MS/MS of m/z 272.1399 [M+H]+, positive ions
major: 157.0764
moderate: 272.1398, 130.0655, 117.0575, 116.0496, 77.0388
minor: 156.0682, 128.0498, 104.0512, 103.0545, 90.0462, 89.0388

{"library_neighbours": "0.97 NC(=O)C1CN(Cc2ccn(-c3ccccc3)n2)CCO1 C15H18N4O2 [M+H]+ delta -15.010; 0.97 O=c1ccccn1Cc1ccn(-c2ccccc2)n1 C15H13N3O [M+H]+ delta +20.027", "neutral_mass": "271.1321", "formula": "C15H17N3O2", "precursor_ion": "C15H18N3O2+", "fragments": "157.0764 C10H9N2+, 77.0388 C6H5+", "diagnostic_ions": "77.0388 = phenyl", "smiles": "O=C(O)C1CCN(Cc2ccn(-c3ccccc3)n2)C1", "instrument": "Bruker timsTOF Pro 2", "collision_energy": "20/40/60 eV combined", "ccs": "165.2"}
